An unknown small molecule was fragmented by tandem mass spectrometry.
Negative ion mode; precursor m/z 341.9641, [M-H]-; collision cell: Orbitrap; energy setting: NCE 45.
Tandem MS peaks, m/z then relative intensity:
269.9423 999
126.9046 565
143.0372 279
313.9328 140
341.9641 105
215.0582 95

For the [M-H]- case the neutral comes to 341.9641 + 1.0073 = 342.9714 Da.
Allowing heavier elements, C12H10INO3 fits at +2.4 ppm (RDBE 8).
Interpretation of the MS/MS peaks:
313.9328 C10H5INO3-, loss of ethylene (C2H4)
269.9423 C9H5INO-, loss of C3H4O2
215.0582 C12H9NO3-, loss of an iodine radical (I)
143.0372 C9H5NO-, loss of C3H4IO2
126.9046 I-, loss of C12H9NO3; iodide
Annotation: c1(C(=O)OCC)c[nH]c2c(I)cccc2c1=O, C12H10INO3
